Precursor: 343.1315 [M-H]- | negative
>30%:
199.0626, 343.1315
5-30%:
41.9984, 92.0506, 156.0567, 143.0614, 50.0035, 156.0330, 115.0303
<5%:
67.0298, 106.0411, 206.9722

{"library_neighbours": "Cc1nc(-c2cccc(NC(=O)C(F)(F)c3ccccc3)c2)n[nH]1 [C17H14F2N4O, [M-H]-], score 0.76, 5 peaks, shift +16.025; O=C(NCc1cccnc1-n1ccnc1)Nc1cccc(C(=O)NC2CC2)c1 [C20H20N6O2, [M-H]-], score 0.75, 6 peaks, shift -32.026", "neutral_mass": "344.1386", "candidate_formulas": "C16H25O6P (-0.3 ppm), C19H16N6O (+0.6 ppm), C24H18F2 (+3.3 ppm), C17H21N4O2P (-4.2 ppm), C14H16F4N6 (+4.4 ppm); 36 CHNOPSFCl formulas within 5 ppm", "formula": "C19H16N6O", "fragments": "199.0626 C10H7N4O-, 156.0567 C9H6N3-, 143.0614 C9H7N2-, 92.0506 C6H6N-, 67.0298 C3H3N2-, 50.0035 C3N-, 41.9984 CNO-", "groups": "amide, benzene ring, imidazole", "smiles": "c1(-c2cccc(NC(=O)c3ccc(-n4ccnc4)cc3)c2)n[nH]c(C)n1", "instrument": "Orbitrap ID-X, MSn scans merged into one pseudo-MS2", "collision_energy": "merged NCE 20/40/45/60"}
